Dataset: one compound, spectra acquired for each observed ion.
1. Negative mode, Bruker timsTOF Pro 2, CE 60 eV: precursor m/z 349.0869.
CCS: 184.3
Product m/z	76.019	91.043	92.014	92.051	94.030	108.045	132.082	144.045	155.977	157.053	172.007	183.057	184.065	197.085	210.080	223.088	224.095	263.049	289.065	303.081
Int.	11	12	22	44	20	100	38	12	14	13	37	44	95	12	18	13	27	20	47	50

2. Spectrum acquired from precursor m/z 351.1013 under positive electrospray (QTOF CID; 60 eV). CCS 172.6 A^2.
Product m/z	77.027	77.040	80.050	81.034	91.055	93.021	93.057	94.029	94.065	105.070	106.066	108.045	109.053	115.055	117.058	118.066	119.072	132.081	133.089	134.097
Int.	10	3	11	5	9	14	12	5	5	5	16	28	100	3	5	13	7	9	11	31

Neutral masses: 350.0942 from 349.0869 as [M-H]-, 350.0940 from 351.1013 as [M+H]+.
1. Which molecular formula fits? C16H18N2O5S
2. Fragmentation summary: from the [M+H]+ precursor, 134.097 C9H12N+; 118.066 C8H8N+; 109.053 C6H7NO+; 108.045 C6H6NO+; 93.021 C5H3NO+
3. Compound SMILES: COc1ccc(S(=O)(=O)Nc2ccc(C(C)(C)C(=O)O)cc2)cn1
